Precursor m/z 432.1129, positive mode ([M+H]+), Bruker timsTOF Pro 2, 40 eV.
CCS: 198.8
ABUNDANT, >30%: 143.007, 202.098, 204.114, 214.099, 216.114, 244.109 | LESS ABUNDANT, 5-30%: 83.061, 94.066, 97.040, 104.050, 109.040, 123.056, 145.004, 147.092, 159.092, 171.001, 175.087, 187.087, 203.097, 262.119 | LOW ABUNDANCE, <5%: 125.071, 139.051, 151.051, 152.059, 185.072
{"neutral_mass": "431.1048", "fragments": "262.119 C13H16N3O3+, 187.087 C11H11N2O+, 159.092 C10H11N2+, 143.007 C7H5ClF+, 109.040 C5H5N2O+", "formula": "C21H19ClFN3O4", "rdbe": "13", "smiles": "Cc1c(NC(=O)COC(=O)Cc2c(F)cccc2Cl)c(=O)n(-c2ccccc2)n1C"}
